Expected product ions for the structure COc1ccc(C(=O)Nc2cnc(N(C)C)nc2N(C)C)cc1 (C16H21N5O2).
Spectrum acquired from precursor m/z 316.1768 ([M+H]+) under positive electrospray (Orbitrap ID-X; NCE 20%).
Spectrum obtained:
above 30% of base peak: m/z 316.177 [C16H22N5O2+]
5-30%: m/z 135.044 [C8H7O2+]
below 5%: m/z 153.113 [C7H13N4+], 179.093 [C8H11N4O+]
